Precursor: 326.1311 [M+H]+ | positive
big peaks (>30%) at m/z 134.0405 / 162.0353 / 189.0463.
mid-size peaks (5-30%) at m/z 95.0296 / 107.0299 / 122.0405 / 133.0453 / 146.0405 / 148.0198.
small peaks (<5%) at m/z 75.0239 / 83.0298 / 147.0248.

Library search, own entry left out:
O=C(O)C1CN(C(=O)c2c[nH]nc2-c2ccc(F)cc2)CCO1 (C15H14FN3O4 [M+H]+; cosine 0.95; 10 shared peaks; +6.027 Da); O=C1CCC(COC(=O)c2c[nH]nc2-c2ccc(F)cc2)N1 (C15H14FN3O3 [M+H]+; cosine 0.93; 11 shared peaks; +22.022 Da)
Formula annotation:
C18H16FN3O2
What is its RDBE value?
12
What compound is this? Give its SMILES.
O=C(NCCOc1ccccc1)c1c[nH]nc1-c1ccc(F)cc1
Instrument:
Bruker timsTOF Pro 2
Collision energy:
60 eV
CCS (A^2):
179.5
